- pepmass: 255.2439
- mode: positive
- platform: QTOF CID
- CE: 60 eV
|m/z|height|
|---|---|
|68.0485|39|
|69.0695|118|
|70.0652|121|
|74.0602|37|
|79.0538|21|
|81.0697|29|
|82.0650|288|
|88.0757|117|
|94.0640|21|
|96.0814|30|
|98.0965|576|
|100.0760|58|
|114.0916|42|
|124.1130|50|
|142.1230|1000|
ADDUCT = [M+H]+
NEUTRAL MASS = 254.2358
FRAGMENTS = 142.1230 C8H16NO+; 98.0965 C6H12N+; 82.0650 C5H8N+
FORMULA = C15H30N2O
SMILES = OCCN1CCC(CNC2CCCCCC2)CC1
NAME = 2-{4-[(cycloheptylamino)methyl]piperidin-1-yl}ethan-1-ol
